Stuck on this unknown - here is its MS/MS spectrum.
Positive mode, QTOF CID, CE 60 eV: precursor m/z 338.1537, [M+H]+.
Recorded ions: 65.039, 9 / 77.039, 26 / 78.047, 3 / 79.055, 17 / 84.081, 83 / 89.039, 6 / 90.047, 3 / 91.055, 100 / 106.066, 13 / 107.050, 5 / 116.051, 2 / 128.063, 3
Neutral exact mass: 337.1460
The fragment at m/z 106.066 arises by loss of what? C9H16N2O3S
Are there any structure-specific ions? 91.055 = benzyl/tropylium; 84.081 = tetrahydropyridinium (piperidine type); 77.039 = phenyl
What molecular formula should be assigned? C16H23N3O3S
Best-matching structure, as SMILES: N1(S(=O)(=O)c2cccc(CNC(=O)NCC=C)c2)CCCCC1
